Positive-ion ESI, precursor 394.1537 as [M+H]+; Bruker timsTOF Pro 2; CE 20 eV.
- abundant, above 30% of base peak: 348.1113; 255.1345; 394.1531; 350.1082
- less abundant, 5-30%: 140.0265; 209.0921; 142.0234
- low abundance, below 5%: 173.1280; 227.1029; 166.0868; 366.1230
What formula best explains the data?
C19H24ClN3O4
Library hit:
ethyl N-{1-[1-(4-chlorophenyl)-5-oxopyrrolidine-3-carbonyl]piperidin-3-yl}carbamate
Which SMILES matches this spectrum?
CCOC(=O)NC1CCCN(C(=O)C2CC(=O)N(c3ccc(Cl)cc3)C2)C1
